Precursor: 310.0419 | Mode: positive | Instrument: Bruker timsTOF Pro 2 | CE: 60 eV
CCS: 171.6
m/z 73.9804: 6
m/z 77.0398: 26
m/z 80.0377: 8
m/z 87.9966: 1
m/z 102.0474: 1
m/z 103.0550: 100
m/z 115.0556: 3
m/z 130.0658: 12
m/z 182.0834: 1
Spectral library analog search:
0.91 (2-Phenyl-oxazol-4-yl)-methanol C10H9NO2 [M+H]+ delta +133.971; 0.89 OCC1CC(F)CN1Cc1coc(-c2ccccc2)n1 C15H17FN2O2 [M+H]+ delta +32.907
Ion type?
[M+H-NH3]+
Give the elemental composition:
C13H15ClN4O2S
Fragmentation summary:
130.0658 C9H8N+; 103.0550 C8H7+; 80.0377 C4H4N2+; 77.0398 C6H5+
Diagnostic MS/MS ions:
77.0398 = phenyl
Best-matching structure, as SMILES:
C1(NS(=O)(=O)c2c(Cl)cnn2C)Cc2ccccc2C1N
